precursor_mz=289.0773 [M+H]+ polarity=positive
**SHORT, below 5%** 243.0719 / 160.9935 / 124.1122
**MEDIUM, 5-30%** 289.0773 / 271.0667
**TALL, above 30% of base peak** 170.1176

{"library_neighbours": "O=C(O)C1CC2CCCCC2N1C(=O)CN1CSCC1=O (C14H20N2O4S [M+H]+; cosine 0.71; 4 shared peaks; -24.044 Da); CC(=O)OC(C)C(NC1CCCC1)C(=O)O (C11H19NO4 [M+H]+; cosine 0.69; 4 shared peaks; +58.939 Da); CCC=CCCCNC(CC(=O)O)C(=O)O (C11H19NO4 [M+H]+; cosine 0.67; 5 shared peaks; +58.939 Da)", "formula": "C12H17ClN2O2S", "smiles": "CCC1(C(=O)O)CCN(Cc2ncc(Cl)s2)CC1", "name": "1-[(5-chloro-1,3-thiazol-2-yl)methyl]-4-ethylpiperidine-4-carboxylic acid", "instrument": "Orbitrap ID-X", "collision_energy": "NCE 20"}
